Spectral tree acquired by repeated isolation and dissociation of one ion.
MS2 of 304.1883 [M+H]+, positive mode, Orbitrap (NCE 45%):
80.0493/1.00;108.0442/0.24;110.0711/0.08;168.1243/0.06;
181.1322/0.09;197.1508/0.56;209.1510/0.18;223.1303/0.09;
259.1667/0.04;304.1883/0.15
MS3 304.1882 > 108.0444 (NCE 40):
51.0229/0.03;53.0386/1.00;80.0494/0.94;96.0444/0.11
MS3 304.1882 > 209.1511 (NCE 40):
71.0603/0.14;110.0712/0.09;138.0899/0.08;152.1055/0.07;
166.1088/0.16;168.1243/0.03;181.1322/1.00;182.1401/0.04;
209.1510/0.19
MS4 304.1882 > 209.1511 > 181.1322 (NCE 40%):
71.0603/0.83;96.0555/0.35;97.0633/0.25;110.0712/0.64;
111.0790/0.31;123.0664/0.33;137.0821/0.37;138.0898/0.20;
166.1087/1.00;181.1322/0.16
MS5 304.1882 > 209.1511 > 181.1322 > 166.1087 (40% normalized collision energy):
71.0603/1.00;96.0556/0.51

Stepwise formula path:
C14H22N7O+ -(C8H16N6)-> C6H6NO+
C14H22N7O+ -(C5H5NO)-> C9H17N6+ -(CH2N)-> C8H15N5+ -(CH3)-> C7H12N5+
1. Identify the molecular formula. C14H21N7O
2. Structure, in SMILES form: CN(C)c1nc(CNC(=O)Cn2cccc2)nc(N(C)C)n1
